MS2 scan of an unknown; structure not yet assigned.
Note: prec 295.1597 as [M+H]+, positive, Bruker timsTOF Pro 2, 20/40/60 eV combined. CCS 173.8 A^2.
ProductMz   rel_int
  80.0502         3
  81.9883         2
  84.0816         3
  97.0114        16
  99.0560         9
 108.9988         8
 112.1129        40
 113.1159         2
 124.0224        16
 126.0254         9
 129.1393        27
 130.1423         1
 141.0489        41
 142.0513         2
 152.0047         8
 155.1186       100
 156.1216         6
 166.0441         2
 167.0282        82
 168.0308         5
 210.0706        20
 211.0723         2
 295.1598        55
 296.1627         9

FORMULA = C14H22N4OS
SMILES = CSc1ccc(NC(=O)NCCN2CCCCC2)nc1
NAME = 3-[5-(methylsulfanyl)pyridin-2-yl]-1-[2-(piperidin-1-yl)ethyl]urea
